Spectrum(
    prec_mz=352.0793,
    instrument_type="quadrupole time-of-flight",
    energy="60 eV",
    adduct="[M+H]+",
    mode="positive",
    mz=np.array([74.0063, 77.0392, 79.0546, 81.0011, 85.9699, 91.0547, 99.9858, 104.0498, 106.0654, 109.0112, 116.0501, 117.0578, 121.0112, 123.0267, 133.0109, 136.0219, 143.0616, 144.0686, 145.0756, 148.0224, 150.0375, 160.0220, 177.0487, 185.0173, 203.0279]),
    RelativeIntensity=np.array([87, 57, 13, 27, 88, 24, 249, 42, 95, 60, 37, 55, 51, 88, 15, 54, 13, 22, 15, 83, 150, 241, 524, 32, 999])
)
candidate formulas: C10H12F3N7O2S (-1.4 ppm), C15H17N3O3S2 (+2.5 ppm), C15H11F6NO2 (+7.5 ppm); 108 CHNOPSFCl formulas within 10 ppm
formula: C15H17N3O3S2
fragments: 203.0279 C10H7N2OS+; 177.0487 C9H9N2S+; 160.0220 C9H6NS+; 99.9858 C3H2NOS+; 74.0063 C2H4NS+
groups: sulfone, urea, benzene ring
smiles: CS(=O)(=O)C1(CNC(=O)Nc2cc(-c3ccccc3)ns2)CC1
